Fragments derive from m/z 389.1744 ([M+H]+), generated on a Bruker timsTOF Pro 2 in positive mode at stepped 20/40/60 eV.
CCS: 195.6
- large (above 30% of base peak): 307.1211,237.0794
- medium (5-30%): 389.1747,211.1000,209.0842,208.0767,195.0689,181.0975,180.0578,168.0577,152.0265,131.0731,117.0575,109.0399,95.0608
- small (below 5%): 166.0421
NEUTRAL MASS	388.1666
PRECURSOR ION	C20H26ClN4O2+
FORMULA	C20H25ClN4O2
RDBE	10
GROUPS	amide, aniline nitrogen, benzene ring, piperazine, pyrazole, aryl chloride
SMILES	Cc1ccc(Cl)cc1N1CCN(C(=O)C2CCOC2c2cnn(C)c2)CC1
